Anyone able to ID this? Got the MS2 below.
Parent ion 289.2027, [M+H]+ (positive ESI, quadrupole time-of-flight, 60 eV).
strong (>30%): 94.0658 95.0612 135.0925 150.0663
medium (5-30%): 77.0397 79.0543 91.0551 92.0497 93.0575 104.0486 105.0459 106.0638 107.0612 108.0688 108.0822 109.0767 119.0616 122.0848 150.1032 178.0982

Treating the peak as [M+H]+ leaves a neutral of 289.2027 - 1.0073 = 288.1954 Da.
Neutral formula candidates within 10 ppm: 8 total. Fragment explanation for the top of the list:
C16H24N4O +1.4 ppm, 98%
C13H25FN4O2 -2.5 ppm, 46%
C14H29N2O2P -4.3 ppm, 46%
C15H29ClN2O -4.9 ppm, 6%
C9H21FN10 +6.8 ppm, 91%
Since C16H24N4O explains more fragment intensity than any rival, it was chosen (+1.4 ppm, RDBE 7).
Main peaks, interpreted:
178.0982 C9H12N3O+, loss of C7H13N
150.0663 C7H8N3O+, loss of C9H17N
135.0925 C8H11N2+, loss of C8H14N2O
95.0612 C5H7N2+, loss of C11H18N2O
94.0658 C6H8N+, loss of C10H17N3O
Bond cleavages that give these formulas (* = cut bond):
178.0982 *C(=O)NCc1cc(C2CC2)nn1C
135.0925 *Cc1cc(C2CC2)nn1C
95.0612 *Cc1cc(*)nn1C
94.0658 *NCC1(*)CCCC1
Formula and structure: C16H24N4O; Cn1nc(C2CC2)cc1CNC(=O)C1NCC12CCCC2
